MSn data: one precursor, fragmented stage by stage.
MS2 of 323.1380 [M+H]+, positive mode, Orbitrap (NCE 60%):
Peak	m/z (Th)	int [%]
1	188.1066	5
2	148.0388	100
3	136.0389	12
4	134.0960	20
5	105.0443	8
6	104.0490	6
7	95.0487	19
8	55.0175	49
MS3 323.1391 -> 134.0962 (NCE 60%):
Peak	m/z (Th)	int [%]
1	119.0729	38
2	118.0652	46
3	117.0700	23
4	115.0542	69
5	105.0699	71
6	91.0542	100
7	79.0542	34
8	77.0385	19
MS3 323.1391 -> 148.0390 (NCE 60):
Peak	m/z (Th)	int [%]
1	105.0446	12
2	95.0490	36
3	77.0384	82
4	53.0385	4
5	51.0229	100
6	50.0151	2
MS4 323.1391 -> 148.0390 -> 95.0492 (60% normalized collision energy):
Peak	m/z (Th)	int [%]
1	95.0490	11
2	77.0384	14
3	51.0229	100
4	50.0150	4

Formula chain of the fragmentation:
C19H19N2O3+ -(C10H7NO3)-> C9H12N+
C19H19N2O3+ -(C11H13NO)-> C8H6NO2+
Formula: C19H18N2O3
Smiles: O=C(CCn1c(=O)oc2ccccc21)N1CCc2ccccc2C1
